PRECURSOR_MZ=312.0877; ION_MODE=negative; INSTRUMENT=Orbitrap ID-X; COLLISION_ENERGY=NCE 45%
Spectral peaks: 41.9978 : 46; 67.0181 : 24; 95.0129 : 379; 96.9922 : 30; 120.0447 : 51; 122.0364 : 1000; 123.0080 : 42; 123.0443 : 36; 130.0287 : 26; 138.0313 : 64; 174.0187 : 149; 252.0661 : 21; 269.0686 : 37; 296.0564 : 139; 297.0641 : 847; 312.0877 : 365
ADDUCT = [M-H]-
NEUTRAL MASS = 313.0950
PRECURSOR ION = C17H14NO5-
FRAGMENTS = 297.0641 C16H11NO5-; 174.0187 C9H4NO3-; 122.0364 C7H6O2-; 120.0447 C7H6NO-; 41.9978 CNO-
NEUTRAL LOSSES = CH3 (a methyl radical) to 297.0641
DIAGNOSTIC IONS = 41.9978 = cyanate
FORMULA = C17H15NO5
RDBE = 11
CLASS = Organoheterocyclic compounds > Isocoumarans
GROUPS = lactone; amide; methoxy; benzene ring
SMILES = COc1cc(OC)cc(C(=O)Nc2ccc3c(c2)COC3=O)c1
